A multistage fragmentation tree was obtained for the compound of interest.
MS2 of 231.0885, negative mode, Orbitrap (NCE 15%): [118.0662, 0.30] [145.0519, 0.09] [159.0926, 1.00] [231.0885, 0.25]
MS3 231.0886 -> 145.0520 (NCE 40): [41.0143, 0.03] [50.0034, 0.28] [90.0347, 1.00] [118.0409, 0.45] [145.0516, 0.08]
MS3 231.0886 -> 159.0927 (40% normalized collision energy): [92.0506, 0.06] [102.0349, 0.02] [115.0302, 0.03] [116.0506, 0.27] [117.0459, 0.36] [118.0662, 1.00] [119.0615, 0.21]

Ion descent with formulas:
C11H11N4O2- -(C4H6O2)-> C7H5N4-
- Ionized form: [M-H]-
- What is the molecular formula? C11H12N4O2
- Write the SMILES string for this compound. CC(C)(C(=O)O)n1cc(-c2ccccn2)nn1
